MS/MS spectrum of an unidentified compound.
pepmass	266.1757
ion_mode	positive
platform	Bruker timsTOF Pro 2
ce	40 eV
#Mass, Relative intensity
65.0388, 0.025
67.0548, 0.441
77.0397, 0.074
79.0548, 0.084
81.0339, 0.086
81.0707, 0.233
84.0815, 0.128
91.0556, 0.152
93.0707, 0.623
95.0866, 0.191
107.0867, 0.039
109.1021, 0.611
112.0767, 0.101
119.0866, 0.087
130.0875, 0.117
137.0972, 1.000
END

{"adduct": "[M+H]+", "neutral_mass": "265.1678", "precursor_ion": "C15H24NO3+", "fragments": "137.0972 C9H13O+; 109.1021 C8H13+; 93.0707 C7H9+; 81.0707 C6H9+; 67.0548 C5H7+", "formula": "C15H23NO3", "groups": "carboxylic acid; amide; piperidine", "name": "1-[2-(4-methylcyclohexylidene)acetyl]piperidine-3-carboxylic acid", "smiles": "CC1CCC(=CC(=O)N2CCCC(C(=O)O)C2)CC1"}
